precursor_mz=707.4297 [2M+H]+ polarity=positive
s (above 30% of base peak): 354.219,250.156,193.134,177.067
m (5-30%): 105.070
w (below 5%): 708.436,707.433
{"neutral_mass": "353.2103", "formula": "C21H27N3O2", "smiles": "CCN(CC)C(=O)c1cccc(NC(=O)CNC(C)c2ccccc2)c1", "instrument": "Bruker timsTOF Pro 2", "collision_energy": "20/40/60 eV combined", "ccs": "273.6"}
